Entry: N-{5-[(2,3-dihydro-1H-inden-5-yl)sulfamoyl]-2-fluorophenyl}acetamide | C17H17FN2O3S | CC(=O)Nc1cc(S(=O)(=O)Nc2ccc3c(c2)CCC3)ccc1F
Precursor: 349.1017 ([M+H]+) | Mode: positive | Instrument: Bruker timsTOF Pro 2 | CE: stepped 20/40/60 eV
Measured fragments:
m/z                 Relative intensity
=======================================
105.070             91
106.066             22
115.054             21
115.057             24
117.058             29
132.082             756
133.089             1000
135.068             96
141.018             26
150.093             61
150.098             22
